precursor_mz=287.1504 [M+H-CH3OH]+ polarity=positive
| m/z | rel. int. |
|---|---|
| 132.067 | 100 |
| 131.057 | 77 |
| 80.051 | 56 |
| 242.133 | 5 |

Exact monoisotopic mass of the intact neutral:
318.1692
State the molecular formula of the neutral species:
C16H22N4O3
MS2 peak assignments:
132.067 C8H8N2+; 80.051 C5H6N+
Identify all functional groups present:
amide; methoxy; tertiary amine; pyrrolidine; furan; pyrazole
Proposed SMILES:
COC1CCN(Cc2cn(C)nc2C(=O)NCc2ccoc2)C1
Instrument:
Bruker timsTOF Pro 2
Energy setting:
60 eV
Collision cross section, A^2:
163.7
